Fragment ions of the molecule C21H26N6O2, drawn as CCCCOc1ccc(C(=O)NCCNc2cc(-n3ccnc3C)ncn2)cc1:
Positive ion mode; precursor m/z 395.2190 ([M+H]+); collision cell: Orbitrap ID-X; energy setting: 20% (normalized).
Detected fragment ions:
105.069 9
177.091 13
395.219 100
